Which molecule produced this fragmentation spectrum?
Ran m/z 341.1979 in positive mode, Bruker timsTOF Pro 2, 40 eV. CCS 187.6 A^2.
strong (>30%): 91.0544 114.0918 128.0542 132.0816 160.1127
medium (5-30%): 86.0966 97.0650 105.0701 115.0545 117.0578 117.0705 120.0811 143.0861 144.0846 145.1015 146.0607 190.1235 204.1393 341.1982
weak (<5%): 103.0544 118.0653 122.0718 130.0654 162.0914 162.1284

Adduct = [M+H]+
Formula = C19H24N4O2
Smiles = CC1(C)COC(c2ccccc2)CN1C(=O)Cn1cc(C2CC2)nn1
